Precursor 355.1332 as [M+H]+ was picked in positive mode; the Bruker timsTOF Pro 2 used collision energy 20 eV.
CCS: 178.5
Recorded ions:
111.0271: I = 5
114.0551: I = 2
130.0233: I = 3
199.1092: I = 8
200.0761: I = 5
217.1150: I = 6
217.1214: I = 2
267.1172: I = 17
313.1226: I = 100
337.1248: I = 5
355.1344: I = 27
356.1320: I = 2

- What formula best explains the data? C16H22N2O5S
- Any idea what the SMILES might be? CC(=O)N(CC(=O)O)CC1CN(C(=O)Cc2ccc(C)s2)CCO1
